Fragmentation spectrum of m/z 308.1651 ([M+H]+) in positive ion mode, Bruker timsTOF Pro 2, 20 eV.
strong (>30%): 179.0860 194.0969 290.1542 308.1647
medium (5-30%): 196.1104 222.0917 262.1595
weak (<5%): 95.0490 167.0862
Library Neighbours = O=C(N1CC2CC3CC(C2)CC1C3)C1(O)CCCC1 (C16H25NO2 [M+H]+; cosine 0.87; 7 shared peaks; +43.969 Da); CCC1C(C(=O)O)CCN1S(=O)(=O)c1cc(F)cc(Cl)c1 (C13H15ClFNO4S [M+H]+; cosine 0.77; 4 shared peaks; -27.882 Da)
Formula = C20H21NO2
Rdbe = 11
Smiles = O=C(N1Cc2ccccc2-c2ccccc2C1)C1(O)CCCC1
